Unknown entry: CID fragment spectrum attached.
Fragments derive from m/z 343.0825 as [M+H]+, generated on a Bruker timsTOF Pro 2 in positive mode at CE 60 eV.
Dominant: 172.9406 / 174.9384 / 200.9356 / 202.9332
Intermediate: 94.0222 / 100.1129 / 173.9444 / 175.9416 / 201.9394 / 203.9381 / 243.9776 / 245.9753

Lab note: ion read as [M+H]+, so M = 343.0825 - 1.0073 = 342.0752 Da.
Elemental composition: C15H20BrFN2O, +2.7 ppm, RDBE 6.
Here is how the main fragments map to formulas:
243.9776 C9H8BrFNO+, loss of C6H13N
200.9356 C7H3BrFO+, loss of C8H18N2
172.9406 C6H3BrF+, loss of C9H18N2O
100.1129 C6H14N+, loss of C9H7BrFNO
94.0222 C6H3F+, loss of C9H18BrN2O
Substructure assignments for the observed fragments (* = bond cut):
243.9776 *CCNC(=O)c1cc(F)cc(Br)c1
200.9356 *C(=O)c1cc(F)cc(Br)c1
172.9406 *c1cc(F)cc(Br)c1
100.1129 *N1CCC(C)CC1
The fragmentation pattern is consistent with CC1CCN(CCNC(=O)c2cc(F)cc(Br)c2)CC1, formula C15H20BrFN2O.
